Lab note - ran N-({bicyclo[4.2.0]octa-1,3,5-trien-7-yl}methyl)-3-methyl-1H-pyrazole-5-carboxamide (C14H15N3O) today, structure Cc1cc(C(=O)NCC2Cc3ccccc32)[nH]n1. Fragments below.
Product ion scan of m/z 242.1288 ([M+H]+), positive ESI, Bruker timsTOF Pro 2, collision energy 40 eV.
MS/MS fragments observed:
mz,intensity,formula
91.0552,31,C7H7+
109.0404,100,C5H5N2O+
115.0551,57,C9H7+
117.0707,38,C9H9+
CCS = 155.7
